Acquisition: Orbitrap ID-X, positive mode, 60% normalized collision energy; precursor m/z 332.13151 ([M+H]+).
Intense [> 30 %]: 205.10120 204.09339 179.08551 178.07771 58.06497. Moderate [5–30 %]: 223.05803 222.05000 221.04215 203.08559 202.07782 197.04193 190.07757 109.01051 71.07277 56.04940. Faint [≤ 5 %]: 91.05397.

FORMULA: C18H21NO3S
SMILES: c12ccccc1C(O)c1ccccc1S(=O)(=O)C2CCN(C)C
